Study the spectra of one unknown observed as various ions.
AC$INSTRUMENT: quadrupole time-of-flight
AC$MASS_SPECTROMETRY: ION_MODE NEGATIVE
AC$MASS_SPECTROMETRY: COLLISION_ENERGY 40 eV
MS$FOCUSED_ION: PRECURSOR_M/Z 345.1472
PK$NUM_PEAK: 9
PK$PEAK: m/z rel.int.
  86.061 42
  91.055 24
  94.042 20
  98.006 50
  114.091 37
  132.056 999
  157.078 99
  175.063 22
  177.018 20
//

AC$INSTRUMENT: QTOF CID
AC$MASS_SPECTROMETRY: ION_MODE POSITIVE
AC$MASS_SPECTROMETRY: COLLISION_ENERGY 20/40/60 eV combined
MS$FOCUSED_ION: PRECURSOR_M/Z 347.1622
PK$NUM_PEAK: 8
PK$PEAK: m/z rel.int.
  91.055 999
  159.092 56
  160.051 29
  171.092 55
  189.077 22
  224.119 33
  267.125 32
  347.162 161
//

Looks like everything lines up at 346.1545 from 345.1472 as [M-H]-; 346.1549 from 347.1622 as [M+H]+ neutral.
Formula: C19H18N6O
Fragments: from the [M+H]+ precursor, 171.092 C11H11N2+; 159.092 C10H11N2+; 91.055 C7H7+
Smiles: Cn1ncc2cc(C(=O)NCc3cnn(Cc4ccccc4)c3)cnc21
Name: N-[(1-benzyl-1H-pyrazol-4-yl)methyl]-1-methyl-1H-pyrazolo[3,4-b]pyridine-5-carboxamide
